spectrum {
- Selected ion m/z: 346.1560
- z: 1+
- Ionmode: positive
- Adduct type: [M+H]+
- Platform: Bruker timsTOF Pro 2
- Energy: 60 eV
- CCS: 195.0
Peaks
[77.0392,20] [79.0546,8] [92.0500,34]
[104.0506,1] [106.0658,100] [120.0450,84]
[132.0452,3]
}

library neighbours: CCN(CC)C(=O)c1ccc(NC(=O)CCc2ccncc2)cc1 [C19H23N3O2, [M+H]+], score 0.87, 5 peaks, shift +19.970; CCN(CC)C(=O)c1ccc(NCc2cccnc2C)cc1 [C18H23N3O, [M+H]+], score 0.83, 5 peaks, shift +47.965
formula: C21H19N3O2
precursor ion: C21H20N3O2+
diagnostic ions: 77.0392 = phenyl
groups: amide, aniline nitrogen, benzene ring
smiles: O=C(CNc1ccccc1)Nc1ccc(C(=O)Nc2ccccc2)cc1
